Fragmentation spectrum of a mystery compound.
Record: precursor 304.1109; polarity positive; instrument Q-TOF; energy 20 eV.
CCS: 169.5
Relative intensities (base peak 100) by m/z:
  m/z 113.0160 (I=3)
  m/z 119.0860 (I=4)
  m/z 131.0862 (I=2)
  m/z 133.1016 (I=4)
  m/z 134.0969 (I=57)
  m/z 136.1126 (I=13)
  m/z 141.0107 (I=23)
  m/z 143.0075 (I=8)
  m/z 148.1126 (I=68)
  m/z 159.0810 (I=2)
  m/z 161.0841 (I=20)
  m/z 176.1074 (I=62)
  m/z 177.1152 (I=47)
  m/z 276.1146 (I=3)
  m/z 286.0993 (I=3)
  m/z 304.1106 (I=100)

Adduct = [M+H]+
Formula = C17H18ClNO2
Smiles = Cc1cc(C)c(NC(=O)COc2ccccc2Cl)c(C)c1
